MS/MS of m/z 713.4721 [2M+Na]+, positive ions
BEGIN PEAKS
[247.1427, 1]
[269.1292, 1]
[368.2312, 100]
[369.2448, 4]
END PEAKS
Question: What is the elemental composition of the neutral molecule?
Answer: C20H31N3O2
Question: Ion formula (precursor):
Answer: C40H62N6NaO4+
Question: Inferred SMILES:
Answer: COC1CNC(C(=O)NCC(c2ccccc2)N2CCC(C)CC2)C1
Question: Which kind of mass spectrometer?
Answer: Bruker timsTOF Pro 2
Question: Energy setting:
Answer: 20/40/60 eV combined
Question: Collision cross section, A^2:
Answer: 284.7
